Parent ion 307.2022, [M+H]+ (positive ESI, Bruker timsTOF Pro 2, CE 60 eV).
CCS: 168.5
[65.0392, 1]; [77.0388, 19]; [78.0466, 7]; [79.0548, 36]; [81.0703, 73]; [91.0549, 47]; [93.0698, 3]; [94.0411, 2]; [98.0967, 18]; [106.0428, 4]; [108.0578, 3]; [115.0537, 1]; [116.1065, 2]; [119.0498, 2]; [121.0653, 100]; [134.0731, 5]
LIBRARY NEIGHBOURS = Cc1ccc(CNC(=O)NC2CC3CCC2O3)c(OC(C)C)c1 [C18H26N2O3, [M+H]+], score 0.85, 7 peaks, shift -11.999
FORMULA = C17H26N2O3
DIAGNOSTIC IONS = 91.0549 = benzyl/tropylium; 77.0388 = phenyl
SMILES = COc1cccc(CC(C)NC(=O)NCC2CCCC2O)c1
